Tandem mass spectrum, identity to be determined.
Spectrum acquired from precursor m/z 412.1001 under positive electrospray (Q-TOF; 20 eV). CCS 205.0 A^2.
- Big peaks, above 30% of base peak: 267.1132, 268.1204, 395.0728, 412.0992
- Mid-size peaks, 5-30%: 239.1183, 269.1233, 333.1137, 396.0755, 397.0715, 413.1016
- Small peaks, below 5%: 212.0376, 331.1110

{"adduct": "[M+H]+", "neutral_mass": "411.0923", "precursor_ion": "C17H22N3O5S2+", "neutral_losses": "H3N (ammonia) to 395.0728", "formula": "C17H21N3O5S2", "rdbe": "9", "smiles": "Cc1ccc(C(=O)Nc2cc(S(N)(=O)=O)cc(C)c2C)cc1NS(C)(=O)=O"}
